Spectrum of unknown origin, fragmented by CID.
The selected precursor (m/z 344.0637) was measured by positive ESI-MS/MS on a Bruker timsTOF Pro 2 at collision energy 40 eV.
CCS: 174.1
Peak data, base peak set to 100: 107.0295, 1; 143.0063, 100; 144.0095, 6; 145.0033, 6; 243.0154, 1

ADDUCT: [M+H]+
FORMULA: C14H15ClFN3O2S
SMILES: COCCN(Cc1ccc(F)cc1Cl)C(=O)c1snnc1C
